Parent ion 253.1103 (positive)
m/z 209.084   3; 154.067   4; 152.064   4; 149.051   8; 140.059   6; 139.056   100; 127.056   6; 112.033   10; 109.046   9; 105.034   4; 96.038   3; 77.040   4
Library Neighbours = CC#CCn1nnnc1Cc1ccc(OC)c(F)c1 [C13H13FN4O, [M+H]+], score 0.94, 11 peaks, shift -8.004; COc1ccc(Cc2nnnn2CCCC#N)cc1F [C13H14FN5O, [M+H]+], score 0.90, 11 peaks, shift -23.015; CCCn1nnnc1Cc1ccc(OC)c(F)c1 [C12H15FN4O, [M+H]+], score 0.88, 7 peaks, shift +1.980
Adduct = [M+H]+
Candidate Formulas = C8H14F2N4O3 (-1.5 ppm), C11H13FN4O2 (+3.1 ppm), C11H22ClO2P (-6.2 ppm), C14H20S2 (+9.4 ppm); 15 CHNOPSFCl formulas within 10 ppm
Formula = C11H13FN4O2
Fragments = 139.056 C8H8FO+; 127.056 C7H8FO+; 109.046 C7H6F+
Diagnostic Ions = 109.046 = fluorobenzyl
Smiles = COc1ccc(Cc2nnnn2CCO)cc1F
Instrument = Bruker timsTOF Pro 2
Collision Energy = 40 eV
Ccs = 158.7
